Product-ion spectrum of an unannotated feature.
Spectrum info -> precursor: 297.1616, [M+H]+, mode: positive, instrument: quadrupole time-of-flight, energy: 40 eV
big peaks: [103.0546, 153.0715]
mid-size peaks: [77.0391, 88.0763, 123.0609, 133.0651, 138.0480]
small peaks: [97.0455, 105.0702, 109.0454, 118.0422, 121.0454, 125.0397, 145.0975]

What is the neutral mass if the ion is [M+H]+? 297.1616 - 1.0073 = 296.1543 Da.
With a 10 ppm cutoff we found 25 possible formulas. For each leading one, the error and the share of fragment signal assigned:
C15H21FN2O3 +2.4 ppm, 100%
C11H20N8S +3.9 ppm, 84%
C18H20N2O2 +6.2 ppm, 94%
C23H20 -7.4 ppm, 85%
C8H18F2N8O2 +7.6 ppm, 70%
Only C15H21FN2O3 explains m/z 123.0609, assigning it to C8H8F+; C18H20N2O2 does not.
Final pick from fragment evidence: C15H21FN2O3, at +2.4 ppm, RDBE 6.
Candidate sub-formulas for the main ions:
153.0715 C9H10FO+, loss of C6H12N2O2
138.0480 C8H7FO+, loss of C7H15N2O2
123.0609 C8H8F+, loss of C7H14N2O3
103.0546 C8H7+, loss of C7H15FN2O3
77.0391 C6H5+, loss of C9H17FN2O3; phenyl
Suggested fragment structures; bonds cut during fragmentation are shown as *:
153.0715 *C(C)c1c(F)cccc1OC
123.0609 *c1cccc(F)c1C(*)C
Identified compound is 2-{[1-(2-fluoro-6-methoxyphenyl)ethyl]amino}-1-(morpholin-4-yl)ethan-1-one; C15H21FN2O3; COc1cccc(F)c1C(C)NCC(=O)N1CCOCC1
